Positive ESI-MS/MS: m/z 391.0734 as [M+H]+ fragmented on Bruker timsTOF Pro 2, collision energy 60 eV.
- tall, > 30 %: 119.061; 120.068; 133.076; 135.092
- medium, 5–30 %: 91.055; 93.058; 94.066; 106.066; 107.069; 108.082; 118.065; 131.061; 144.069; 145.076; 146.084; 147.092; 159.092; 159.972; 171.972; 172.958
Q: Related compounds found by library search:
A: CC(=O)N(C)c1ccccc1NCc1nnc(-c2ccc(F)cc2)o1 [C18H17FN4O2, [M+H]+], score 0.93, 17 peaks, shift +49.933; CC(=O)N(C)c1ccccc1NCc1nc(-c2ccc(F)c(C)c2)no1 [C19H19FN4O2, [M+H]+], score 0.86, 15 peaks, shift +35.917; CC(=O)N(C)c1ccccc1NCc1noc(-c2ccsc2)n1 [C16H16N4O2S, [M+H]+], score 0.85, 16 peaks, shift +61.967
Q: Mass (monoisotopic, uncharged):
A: 390.0650
Q: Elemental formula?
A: C18H16Cl2N4O2
Q: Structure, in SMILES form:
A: CC(=O)N(C)c1ccccc1NCc1nnc(-c2ccc(Cl)cc2Cl)o1
